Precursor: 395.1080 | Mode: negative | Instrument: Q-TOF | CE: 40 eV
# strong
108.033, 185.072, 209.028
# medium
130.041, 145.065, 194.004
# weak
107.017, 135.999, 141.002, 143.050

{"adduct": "[M-H]-", "neutral_mass": "396.1144", "fragments": "209.028 C10H9O3S-, 194.004 C9H6O3S-, 185.072 C11H9N2O-, 108.033 C5H4N2O-", "formula": "C21H20N2O4S", "rdbe": "13", "smiles": "C(=O)(Nc1ccc(Oc2ccccc2)cn1)c1ccccc1S(=O)(=O)CCC"}
